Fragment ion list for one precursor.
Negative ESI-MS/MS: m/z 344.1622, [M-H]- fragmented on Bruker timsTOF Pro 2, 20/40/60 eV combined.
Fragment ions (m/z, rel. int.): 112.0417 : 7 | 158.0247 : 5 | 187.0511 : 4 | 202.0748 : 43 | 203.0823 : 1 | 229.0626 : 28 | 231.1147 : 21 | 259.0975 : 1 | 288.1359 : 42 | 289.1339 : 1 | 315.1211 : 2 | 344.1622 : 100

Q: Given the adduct [M-H]-, what is the neutral mass? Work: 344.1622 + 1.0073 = 345.1695 Da.
Formula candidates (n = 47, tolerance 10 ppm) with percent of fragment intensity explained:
C18H23N3O4 +1.8 ppm, 100%
C16H28NO5P -3.0 ppm, 95%
C17H26F2NO2P +7.4 ppm, 96%
Fragment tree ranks C18H23N3O4 first (+1.8 ppm, RDBE 9).
Can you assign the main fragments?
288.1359 C15H18N3O3-, loss of C3H4O
231.1147 C13H15N2O2-, loss of C5H7NO2
229.0626 C12H9N2O3-, loss of C6H13NO
202.0748 C11H10N2O2-, loss of C7H12NO2
112.0417 C5H6NO2-, loss of C13H16N2O2
Suggested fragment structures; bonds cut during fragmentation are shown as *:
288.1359 *NCC(=O)Nc1ccc(C2(CC)CCC(=O)NC2=O)cc1
231.1147 *Nc1ccc(C2(CC)CCC(=O)NC2=O)cc1
229.0626 *C(=O)Nc1ccc(C2(*)CCC(=O)NC2=O)cc1
202.0748 *Nc1ccc(C2(*)CCC(=O)NC2=O)cc1
So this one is N-({[4-(3-ethyl-2,6-dioxopiperidin-3-yl)phenyl]carbamoyl}methyl)propanamide, C18H23N3O4, with SMILES CCC(=O)NCC(=O)Nc1ccc(C2(CC)CCC(=O)NC2=O)cc1.
